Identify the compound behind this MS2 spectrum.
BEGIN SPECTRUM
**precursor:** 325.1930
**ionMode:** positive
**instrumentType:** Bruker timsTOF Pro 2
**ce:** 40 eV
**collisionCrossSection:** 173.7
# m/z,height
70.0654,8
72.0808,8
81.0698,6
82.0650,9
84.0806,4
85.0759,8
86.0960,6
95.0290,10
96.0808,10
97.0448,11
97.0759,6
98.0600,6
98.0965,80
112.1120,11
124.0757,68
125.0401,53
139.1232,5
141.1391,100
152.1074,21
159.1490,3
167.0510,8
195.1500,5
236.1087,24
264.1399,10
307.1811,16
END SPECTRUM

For [M+H]+ the neutral molecule weighs 325.1930 - 1.0073 = 324.1857.
At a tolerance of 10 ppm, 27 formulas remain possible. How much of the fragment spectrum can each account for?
C10H25FN8OS +0.4 ppm, 87%
C17H25FN2O3 +2.5 ppm, 100%
C20H24N2O2 +6.0 ppm, 96%
C10H22F2N8O2 +7.2 ppm, 86%
Checked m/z 97.0448 again - fits C6H6F+ under C17H25FN2O3, nothing fits under C20H24N2O2.
Formula C17H25FN2O3 matches the most product ion signal (+2.5 ppm, 6 rings plus double bonds).
Fragment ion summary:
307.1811 C17H24FN2O2+, loss of water (H2O)
236.1087 C13H15FNO2+, loss of C4H11NO
152.1074 C9H14NO+, loss of C8H12FNO2
141.1391 C8H17N2+, loss of C9H9FO3
125.0401 C7H6FO+, loss of C10H20N2O2
124.0757 C7H10NO+, loss of C10H16FNO2
112.1120 C7H14N+, loss of C10H12FNO3
98.0965 C6H12N+, loss of C11H14FNO3
97.0448 C6H6F+, loss of C11H20N2O3
Fragment-to-structure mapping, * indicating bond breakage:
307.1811 *C(C)(C)CN1CCN(C(=O)CCOc2cccc(F)c2)CC1
236.1087 *CCN(CC*)C(=O)CCOc1cccc(F)c1
141.1391 *N1CCN(CC(*)(C)C)CC1
125.0401 *COc1cccc(F)c1
Conclusion: 3-(3-fluorophenoxy)-1-[4-(2-hydroxy-2-methylpropyl)piperazin-1-yl]propan-1-one, C17H25FN2O3, CC(C)(O)CN1CCN(C(=O)CCOc2cccc(F)c2)CC1.
